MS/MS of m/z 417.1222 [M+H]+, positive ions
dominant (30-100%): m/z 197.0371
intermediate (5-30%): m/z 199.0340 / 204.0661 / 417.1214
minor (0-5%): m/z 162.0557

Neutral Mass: 416.1139
Candidate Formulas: C21H21ClN2O5 (+2.5 ppm), C13H23Cl2F5N4O (-4.8 ppm), C13H24F4O8S (+5.1 ppm), C21H22Cl2N4O (-5.2 ppm), C15H26Cl2N2O7 (+7.7 ppm); 228 CHNOPSFCl formulas within 10 ppm
Formula: C21H21ClN2O5
Fragments: 204.0661 C11H10NO3+; 197.0371 C10H10ClO2+
Smiles: O=C(CCN1C(=O)COc2ccccc21)NCc1cc(Cl)c2c(c1)OCCCO2
Instrument: Bruker timsTOF Pro 2
Collision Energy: 20 eV
Ccs: 205.7
